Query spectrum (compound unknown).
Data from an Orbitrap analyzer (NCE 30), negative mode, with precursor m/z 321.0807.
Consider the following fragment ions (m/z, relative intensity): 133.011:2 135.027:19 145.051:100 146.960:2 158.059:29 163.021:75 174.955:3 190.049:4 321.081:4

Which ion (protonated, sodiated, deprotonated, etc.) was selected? [M-H]-
neutral_monoisotopic_mass: 322.0888
Annotated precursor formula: C17H13N4OS-
What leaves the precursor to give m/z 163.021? C8H6N4
Suggest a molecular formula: C17H14N4OS
Give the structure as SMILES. C(CNc1ncnc2ncccc12)(c1ccsc1)c1ccco1
